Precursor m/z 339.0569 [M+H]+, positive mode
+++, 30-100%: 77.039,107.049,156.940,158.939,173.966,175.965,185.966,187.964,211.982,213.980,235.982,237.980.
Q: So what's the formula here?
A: C12H15BrN6O
Q: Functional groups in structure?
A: alcohol, piperidine, pyrimidine, aryl bromide
Q: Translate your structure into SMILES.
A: OC1(Cn2ccnn2)CCCN(c2ncc(Br)cn2)C1
Q: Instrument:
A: Bruker timsTOF Pro 2
Q: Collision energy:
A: 60 eV
Q: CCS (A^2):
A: 162.2
